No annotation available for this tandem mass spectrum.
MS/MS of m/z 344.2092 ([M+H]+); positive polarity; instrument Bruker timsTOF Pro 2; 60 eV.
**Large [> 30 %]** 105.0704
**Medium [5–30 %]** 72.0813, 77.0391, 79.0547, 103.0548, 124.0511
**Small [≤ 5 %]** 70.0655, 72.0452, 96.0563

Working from [M+H]+: M = 344.2092 - 1.0073 = 343.2019 Da.
Within 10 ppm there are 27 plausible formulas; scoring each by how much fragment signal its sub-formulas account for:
C15H26FN5O3 -0.1 ppm, 100%
C16H30N3O3P -1.6 ppm, 100%
C18H25N5O2 +3.2 ppm, 100%
C15H29N5O2S -6.6 ppm, 100%
Candidate C18H25N5O2 preferred (+3.2 ppm, RDBE 9); candidates such as C15H26FN5O3 achieve the same coverage only with more heteroatom kinds.
How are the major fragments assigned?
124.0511 C5H6N3O+, loss of C13H20N2O
105.0704 C8H9+, loss of C10H17N5O2
103.0548 C8H7+, loss of C10H19N5O2
96.0563 C4H6N3+, loss of C14H20N2O2
79.0547 C6H7+, loss of C12H19N5O2
77.0391 C6H5+, loss of C12H21N5O2; phenyl
72.0813 C4H10N+, loss of C14H16N4O2
Fragment-to-structure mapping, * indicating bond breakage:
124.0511 *C(=O)Nc1ccn(C)n1
105.0704 *CCc1ccccc1
103.0548 *CCc1ccccc1
96.0563 *Nc1ccn(C)n1
Annotation: CN(C)CCN(CCc1ccccc1)C(=O)C(=O)Nc1ccn(C)n1, C18H25N5O2
